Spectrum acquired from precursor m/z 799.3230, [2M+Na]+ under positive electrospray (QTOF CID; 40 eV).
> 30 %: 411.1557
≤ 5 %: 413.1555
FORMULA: C20H25ClN4O2
FRAGMENTS: 411.1557 C20H25ClN4NaO2+
